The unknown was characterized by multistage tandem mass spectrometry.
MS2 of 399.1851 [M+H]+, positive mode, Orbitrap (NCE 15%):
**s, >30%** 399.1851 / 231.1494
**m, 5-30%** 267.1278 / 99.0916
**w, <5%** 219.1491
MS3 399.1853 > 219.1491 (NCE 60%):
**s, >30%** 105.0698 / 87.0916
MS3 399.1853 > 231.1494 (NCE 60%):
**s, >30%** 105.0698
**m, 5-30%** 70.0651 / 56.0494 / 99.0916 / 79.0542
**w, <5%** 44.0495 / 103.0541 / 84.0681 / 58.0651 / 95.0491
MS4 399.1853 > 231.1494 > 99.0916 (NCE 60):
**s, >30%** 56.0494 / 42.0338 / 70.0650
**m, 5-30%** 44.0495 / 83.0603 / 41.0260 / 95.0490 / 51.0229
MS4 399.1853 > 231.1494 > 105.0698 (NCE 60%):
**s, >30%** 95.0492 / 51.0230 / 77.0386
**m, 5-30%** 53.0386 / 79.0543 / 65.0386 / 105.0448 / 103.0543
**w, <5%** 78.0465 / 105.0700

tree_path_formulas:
C21H27N4O2S+ -(C8H8N2OS)-> C13H19N2O+
C21H27N4O2S+ -(C7H8N2OS)-> C14H19N2O+ -(C9H8O)-> C5H11N2+
C21H27N4O2S+ -(C7H8N2OS)-> C14H19N2O+ -(C6H10N2O)-> C8H9+
{"formula": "C21H26N4O2S", "smiles": "Cc1ccc(CC(=O)N2CCN(CC(=O)Nc3nc4c(s3)CCC4)CC2)cc1"}
